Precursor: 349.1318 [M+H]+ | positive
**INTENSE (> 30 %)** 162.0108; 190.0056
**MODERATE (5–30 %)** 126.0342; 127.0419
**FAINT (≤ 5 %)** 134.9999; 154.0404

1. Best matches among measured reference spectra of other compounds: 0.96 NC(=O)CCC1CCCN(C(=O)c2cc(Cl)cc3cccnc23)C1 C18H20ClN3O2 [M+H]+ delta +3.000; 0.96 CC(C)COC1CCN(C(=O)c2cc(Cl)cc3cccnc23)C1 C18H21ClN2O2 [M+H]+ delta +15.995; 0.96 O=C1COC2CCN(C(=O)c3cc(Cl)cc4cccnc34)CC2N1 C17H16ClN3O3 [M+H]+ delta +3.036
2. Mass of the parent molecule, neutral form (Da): 348.1241
3. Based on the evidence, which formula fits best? C18H21ClN2O3
4. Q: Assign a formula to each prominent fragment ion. 190.0056 C10H5ClNO+, 162.0108 C9H5ClN+, 127.0419 C9H5N+, 126.0342 C9H4N+
5. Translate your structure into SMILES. COCC1CN(C(=O)c2cc(Cl)cc3cccnc23)CC(C)(C)O1
6. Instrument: Bruker timsTOF Pro 2
7. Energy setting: 60 eV
8. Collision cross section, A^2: 181.2
